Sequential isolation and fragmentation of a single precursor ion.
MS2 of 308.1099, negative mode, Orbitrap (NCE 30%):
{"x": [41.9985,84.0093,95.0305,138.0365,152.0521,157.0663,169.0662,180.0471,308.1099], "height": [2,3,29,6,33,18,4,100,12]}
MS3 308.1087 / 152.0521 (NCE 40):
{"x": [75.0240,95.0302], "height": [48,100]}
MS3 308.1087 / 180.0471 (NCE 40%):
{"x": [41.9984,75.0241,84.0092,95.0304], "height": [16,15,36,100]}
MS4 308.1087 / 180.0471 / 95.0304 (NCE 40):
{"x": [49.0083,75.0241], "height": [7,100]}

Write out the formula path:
C19H15FNO2-, minus C11H8O gives C8H7FNO-
C19H15FNO2-, minus C10H8 gives C9H7FNO2-, minus C3H3NO2 gives C6H4F-
What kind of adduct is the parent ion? [M-H]-
Which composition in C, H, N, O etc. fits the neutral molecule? C19H16FNO2
Any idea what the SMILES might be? O=C(NCC(O)c1cccc2ccccc12)c1cccc(F)c1
